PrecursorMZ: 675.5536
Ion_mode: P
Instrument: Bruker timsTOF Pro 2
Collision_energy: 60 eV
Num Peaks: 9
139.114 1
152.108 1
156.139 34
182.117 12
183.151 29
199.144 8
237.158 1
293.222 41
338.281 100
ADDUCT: [2M+H]+
FORMULA: C19H35N3O2
FRAGMENTS: 338.281 C19H36N3O2+; 293.222 C17H29N2O2+; 156.139 C9H18NO+
RDBE: 4
GROUPS: tertiary amine; urea; piperidine
SMILES: CN(C)CC1CCC(NC(=O)N2CCC3(CCOCC3)CC2)CC1
